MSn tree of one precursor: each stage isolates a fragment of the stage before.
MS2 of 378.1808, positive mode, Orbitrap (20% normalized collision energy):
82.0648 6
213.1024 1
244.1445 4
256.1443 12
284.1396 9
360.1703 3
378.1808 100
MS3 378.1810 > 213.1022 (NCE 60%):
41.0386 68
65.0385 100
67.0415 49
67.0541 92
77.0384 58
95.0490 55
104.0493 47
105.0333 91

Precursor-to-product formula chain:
C22H24N3O3+ -(C9H11NO2)-> C13H13N2O+
Adduct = [M+H]+
Formula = C22H23N3O3
Smiles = O=C(COc1ccccc1)N1CCC(Cc2nnc(-c3ccccc3)o2)CC1
Name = 2-PHENOXY-1-{4-[(5-PHENYL-1,3,4-OXADIAZOL-2-YL)METHYL]PIPERIDIN-1-YL}ETHAN-1-ONE
